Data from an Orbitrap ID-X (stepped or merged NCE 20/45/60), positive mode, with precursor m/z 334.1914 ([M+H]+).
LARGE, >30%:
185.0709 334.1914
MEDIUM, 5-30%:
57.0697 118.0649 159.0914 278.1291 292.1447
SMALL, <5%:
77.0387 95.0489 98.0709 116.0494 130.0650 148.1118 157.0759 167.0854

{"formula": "C21H23N3O", "smiles": "Cc1c(C(=O)Nc2ccc(C(C)(C)C)cc2)cnn1-c1ccccc1"}
